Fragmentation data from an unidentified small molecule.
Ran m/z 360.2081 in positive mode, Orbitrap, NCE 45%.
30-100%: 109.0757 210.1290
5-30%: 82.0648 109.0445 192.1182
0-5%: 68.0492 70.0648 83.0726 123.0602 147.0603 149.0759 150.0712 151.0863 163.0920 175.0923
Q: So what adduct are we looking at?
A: [M+H]+
Q: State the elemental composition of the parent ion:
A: C20H27FN3O2+
Q: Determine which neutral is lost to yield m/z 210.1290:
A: C8H10N2O
Q: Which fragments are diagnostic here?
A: 109.0445 = fluorobenzyl
Q: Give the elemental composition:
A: C20H26FN3O2
Q: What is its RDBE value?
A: 9
Q: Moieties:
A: amide, alcohol, benzene ring, pyrrolidine, pyrazole, aryl fluoride
Q: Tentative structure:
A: Cc1n[nH]c(C)c1CCC(=O)N1CCC(CO)(Cc2ccc(F)cc2)C1
